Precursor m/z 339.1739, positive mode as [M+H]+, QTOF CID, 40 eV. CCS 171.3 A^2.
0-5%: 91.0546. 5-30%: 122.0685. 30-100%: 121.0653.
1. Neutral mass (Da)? 338.1664
2. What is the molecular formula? C17H26N2O3S
3. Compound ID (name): N-(1-cyclopropylethyl)-N-[(4-methoxyphenyl)methyl]pyrrolidine-1-sulfonamide
4. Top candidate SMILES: COc1ccc(CN(C(C)C2CC2)S(=O)(=O)N2CCCC2)cc1
